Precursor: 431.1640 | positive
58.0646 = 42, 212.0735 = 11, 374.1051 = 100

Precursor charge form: [M+H]+. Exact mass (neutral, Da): 430.1562. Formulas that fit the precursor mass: C22H26N2O5S (+1.1 ppm), C12H27N6O9P (-2.3 ppm), C19H24F6O4 (-2.7 ppm), C15H23FN8O4S (+4.7 ppm); 97 CHNOPSFCl formulas within 5 ppm. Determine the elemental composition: C22H26N2O5S. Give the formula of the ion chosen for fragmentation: C22H27N2O5S+. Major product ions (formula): 374.1051 C19H20NO5S+, 212.0735 C10H14NO2S+, 58.0646 C3H8N+. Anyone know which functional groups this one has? ester; amide; methoxy; secondary amine; benzene ring; thiophene. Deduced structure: COC(=O)c1c(NC(=O)Cc2ccc3c(c2)OCO3)sc2c1CC(C)(C)NC2(C)C. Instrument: Orbitrap ID-X. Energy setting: NCE 20.
